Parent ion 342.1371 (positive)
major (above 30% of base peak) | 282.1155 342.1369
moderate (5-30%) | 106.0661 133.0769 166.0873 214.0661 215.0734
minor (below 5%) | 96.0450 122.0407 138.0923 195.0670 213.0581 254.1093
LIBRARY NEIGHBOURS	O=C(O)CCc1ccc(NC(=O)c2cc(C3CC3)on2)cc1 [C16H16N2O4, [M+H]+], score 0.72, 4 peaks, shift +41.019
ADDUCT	[M+H]+
NEUTRAL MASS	341.1288
FORMULA	C17H16FN5O2
SMILES	COC(=O)C1CCCN1c1ccc2nnc(-c3ccccc3F)n2n1
INSTRUMENT	Bruker timsTOF Pro 2
COLLISION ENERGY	40 eV
CCS	173.8
